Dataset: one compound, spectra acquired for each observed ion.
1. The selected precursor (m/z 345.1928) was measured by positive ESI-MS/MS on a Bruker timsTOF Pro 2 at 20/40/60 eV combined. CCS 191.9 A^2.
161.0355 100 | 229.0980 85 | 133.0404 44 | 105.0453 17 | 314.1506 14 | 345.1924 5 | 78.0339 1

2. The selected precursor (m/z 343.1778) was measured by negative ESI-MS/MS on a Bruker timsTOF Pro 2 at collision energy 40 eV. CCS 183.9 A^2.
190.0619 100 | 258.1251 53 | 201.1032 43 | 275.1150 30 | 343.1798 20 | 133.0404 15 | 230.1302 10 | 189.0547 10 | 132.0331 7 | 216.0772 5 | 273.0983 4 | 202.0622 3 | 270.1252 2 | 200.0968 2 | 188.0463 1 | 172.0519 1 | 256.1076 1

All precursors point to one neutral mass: 344.1855 from 345.1928 as [M+H]+; 344.1851 from 343.1778 as [M-H]-.
1. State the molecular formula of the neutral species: C18H24N4O3
2. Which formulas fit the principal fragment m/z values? from the [M+H]+ precursor, 314.1506 C17H20N3O3+; 229.0980 C13H13N2O2+; 161.0355 C8H5N2O2+; 133.0404 C7H5N2O+; 105.0453 C6H5N2+
3. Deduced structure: CNC(=O)CCN(C)C(=O)c1ccc2c(c1)[nH]c(=O)n2C1CCCC1
